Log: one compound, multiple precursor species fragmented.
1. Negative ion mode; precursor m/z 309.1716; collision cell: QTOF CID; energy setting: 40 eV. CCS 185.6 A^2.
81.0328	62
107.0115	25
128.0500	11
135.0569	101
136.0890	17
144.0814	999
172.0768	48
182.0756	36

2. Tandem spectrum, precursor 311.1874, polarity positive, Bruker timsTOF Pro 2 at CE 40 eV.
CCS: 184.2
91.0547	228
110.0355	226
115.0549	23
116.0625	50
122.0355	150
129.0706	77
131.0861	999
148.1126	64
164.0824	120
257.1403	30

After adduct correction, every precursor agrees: 310.1789 from 309.1716 as [M-H]-, 310.1801 from 311.1874 as [M+H]+.
formula: C18H22N4O
fragments: from the [M+H]+ precursor, 164.0824 C8H10N3O+, 131.0861 C10H11+, 122.0355 C5H4N3O+, 110.0355 C4H4N3O+, 91.0547 C7H7+
smiles: c1c(NC(=O)N2Cc3ccccc3C2CC)cnn1CC1CC1
name: N-[1-(cyclopropylmethyl)-1H-pyrazol-4-yl]-1-ethyl-2,3-dihydro-1H-isoindole-2-carboxamide
